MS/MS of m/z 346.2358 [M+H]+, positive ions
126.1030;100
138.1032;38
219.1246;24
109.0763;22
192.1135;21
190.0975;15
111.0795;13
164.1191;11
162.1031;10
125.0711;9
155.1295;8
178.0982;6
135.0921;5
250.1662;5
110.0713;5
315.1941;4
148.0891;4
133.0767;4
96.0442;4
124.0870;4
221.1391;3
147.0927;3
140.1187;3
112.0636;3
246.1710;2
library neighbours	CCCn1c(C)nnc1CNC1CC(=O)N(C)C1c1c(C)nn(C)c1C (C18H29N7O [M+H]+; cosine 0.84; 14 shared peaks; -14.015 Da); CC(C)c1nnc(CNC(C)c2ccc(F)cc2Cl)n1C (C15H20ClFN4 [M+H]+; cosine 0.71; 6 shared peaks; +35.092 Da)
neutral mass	345.2277
formula	C17H27N7O
smiles	n1(C)c(CNC2CC(=O)N(C)C2c2cnn(C)c2C)nnc1C(C)C
instrument	Bruker timsTOF Pro 2
collision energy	40 eV
ccs	185.3
